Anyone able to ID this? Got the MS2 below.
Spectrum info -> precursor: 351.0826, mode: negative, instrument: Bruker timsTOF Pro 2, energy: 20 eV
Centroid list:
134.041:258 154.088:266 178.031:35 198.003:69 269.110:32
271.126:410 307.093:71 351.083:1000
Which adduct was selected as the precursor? [M-H]-. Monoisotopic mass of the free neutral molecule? 352.0893. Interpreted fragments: 307.093 C15H16FN2O2S-; 198.003 C8H5FNO2S-; 154.088 C8H12NO2-; 134.041 C8H5FN-. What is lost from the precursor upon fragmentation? CO2 (carbon dioxide) to 307.093. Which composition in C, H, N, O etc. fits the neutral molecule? C16H17FN2O4S. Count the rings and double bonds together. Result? 9. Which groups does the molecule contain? carboxylic acid; nitrile; sulfonamide; benzene ring; pyrrolidine; aryl fluoride. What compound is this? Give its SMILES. N#Cc1cc(F)ccc1CS(=O)(=O)N1CC2CCCC2C1C(=O)O.
